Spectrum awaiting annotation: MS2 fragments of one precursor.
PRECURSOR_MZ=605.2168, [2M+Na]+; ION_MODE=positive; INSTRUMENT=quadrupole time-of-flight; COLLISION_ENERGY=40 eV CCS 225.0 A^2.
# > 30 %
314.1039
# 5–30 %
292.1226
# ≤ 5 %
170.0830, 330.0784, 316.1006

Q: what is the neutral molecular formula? C12H21NO5S. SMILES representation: CC(C)CS(=O)(=O)CCC(=O)N1CCC(C(=O)O)C1.
